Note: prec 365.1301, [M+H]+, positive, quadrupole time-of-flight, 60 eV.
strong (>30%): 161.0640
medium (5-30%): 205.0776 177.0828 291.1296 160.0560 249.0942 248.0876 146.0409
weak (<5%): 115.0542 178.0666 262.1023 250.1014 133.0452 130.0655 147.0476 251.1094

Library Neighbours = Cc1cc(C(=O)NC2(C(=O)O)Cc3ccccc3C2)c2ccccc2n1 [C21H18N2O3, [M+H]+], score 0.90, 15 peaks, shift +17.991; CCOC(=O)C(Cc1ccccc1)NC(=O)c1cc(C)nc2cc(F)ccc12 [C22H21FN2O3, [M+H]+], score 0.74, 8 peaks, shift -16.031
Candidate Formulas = C12H19F2N6O3P (+1.1 ppm), C21H17FN2O3 (+1.4 ppm), C9H20F3N6O4P (-2.1 ppm), C8H20Cl2F2N10 (+2.9 ppm); 116 CHNOPSFCl formulas within 10 ppm
Formula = C21H17FN2O3
Fragments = 291.1296 C19H16FN2+, 205.0776 C11H10FN2O+, 177.0828 C10H10FN2+, 161.0640 C10H8FN+, 160.0560 C10H7FN+
Groups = carboxylic acid; amide; benzene ring; pyridine; aryl fluoride
Smiles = Cc1cc(C(=O)NC2(C(=O)O)Cc3ccccc3C2)c2ccc(F)cc2n1
